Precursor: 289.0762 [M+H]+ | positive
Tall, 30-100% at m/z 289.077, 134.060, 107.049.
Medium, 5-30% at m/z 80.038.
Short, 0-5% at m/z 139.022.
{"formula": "C13H12N4O2S", "groups": "sulfonamide; benzene ring; pyridine", "smiles": "Cc1cccc(S(=O)(=O)Nc2ccc3nncn3c2)c1", "instrument": "Bruker timsTOF Pro 2", "collision_energy": "20/40/60 eV combined", "ccs": "169.2"}
